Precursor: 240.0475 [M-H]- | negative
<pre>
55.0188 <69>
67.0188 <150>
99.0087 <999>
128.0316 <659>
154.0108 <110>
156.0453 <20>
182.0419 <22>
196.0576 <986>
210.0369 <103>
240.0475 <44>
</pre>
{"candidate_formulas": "C8H14Cl2FN3 (-0.4 ppm), C11H9F2NO3 (-1.1 ppm), C6H10ClF2N5O (+2.4 ppm), C6H15N3O3S2 (-2.9 ppm), C5H10F2N5O2P (+3.1 ppm); 10 CHNOPSFCl formulas within 5 ppm", "formula": "C11H9F2NO3", "groups": "carboxylic acid, lactam, benzene ring, aryl fluoride", "name": "1-(3,4-difluorophenyl)-5-oxopyrrolidine-3-carboxylic acid", "smiles": "C1C(C(=O)O)CC(=O)N1c1ccc(F)c(F)c1", "instrument": "Orbitrap ID-X", "collision_energy": "30% (normalized)"}
